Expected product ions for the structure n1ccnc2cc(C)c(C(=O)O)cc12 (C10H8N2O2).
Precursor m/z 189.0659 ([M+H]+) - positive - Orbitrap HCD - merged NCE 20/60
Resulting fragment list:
Peak m/z, int, Annotation
65.038, 0.03, 
89.038, 0.04, 
91.054, 0.13, 
109.065, 0.03, 
116.049, 0.08, 
118.065, 0.06, 
142.052, 0.03, C9H6N2+
143.060, 0.22, C9H7N2+
144.068, 0.04, C9H8N2+
145.076, 0.06, C9H9N2+
161.071, 0.03, C9H9N2O+
189.066, 1.00, C10H9N2O2+
